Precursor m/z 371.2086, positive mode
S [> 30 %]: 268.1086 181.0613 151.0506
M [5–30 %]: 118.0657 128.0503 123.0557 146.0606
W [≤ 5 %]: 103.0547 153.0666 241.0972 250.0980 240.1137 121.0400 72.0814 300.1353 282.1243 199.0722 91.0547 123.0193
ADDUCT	[M+H]+
CANDIDATE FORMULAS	C12H28ClFN8O2 (+1.5 ppm), C20H26N4O3 (+2.2 ppm), C14H27N8O2P (+5.0 ppm), C16H32ClFN2O4 (-5.8 ppm), C13H31FN6OS2 (+7.7 ppm); 56 CHNOPSFCl formulas within 10 ppm
FORMULA	C20H26N4O3
FRAGMENTS	268.1086 C15H14N3O2+, 181.0613 C8H9N2O3+, 151.0506 C7H7N2O2+, 146.0606 C9H8NO+, 128.0503 C9H6N+, 123.0557 C6H7N2O+, 118.0657 C8H8N+, 103.0547 C8H7+
SMILES	c1(=O)ccc(C(=O)NCC(c2ccccc2)N2CCCC2)nn1CCOC
INSTRUMENT	Bruker timsTOF Pro 2
COLLISION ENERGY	40 eV
CCS	191.6
